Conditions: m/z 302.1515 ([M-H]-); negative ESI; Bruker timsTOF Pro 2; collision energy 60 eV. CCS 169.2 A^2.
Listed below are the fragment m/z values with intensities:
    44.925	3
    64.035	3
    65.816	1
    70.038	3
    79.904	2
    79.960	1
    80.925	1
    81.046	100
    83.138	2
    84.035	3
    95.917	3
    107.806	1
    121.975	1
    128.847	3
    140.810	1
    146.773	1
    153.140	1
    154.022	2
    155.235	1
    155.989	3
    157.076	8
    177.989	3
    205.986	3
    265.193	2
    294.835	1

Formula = C16H21N3O3
Smiles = Cn1nccc1C(=O)NC1(C(=O)O)C2CC3CC(C2)CC1C3
